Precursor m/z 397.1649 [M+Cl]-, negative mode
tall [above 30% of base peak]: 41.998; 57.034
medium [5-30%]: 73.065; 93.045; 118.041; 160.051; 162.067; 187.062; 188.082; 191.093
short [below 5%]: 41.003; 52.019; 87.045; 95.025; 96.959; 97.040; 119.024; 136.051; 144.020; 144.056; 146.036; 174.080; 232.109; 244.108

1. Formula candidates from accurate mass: C18H26N4O4 (+0.3 ppm), C16H28F2N4OS (+0.9 ppm), C15H27FN4O5 (-2.9 ppm), C11H23F5N8 (-3.0 ppm), C17H31ClN2O4 (-4.8 ppm); 22 CHNOPSFCl formulas within 5 ppm
2. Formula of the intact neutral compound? C18H26N4O4
3. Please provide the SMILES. CC(C)C(=O)Nc1ncccc1C(=O)NC1CN(C(=O)OC(C)(C)C)C1
4. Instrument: Orbitrap ID-X
5. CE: NCE 60
